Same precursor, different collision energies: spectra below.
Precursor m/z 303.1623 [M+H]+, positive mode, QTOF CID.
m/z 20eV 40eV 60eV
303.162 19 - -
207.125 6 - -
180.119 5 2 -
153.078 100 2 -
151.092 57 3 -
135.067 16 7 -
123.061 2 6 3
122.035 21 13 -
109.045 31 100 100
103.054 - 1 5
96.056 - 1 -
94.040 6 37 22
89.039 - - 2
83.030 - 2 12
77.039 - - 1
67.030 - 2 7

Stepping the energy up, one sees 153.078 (C6H9N4O+) lose its lead to 109.045 (C7H6F+).
{"fragments": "153.078 C6H9N4O+; 151.092 C10H12F+; 135.067 C6H7N4+; 122.035 C5H4N3O+; 109.045 C7H6F+; 94.040 C4H4N3+", "formula": "C16H19FN4O", "smiles": "CC(C)C(c1ccc(F)cc1)N(C)C(=O)c1nccnc1N"}
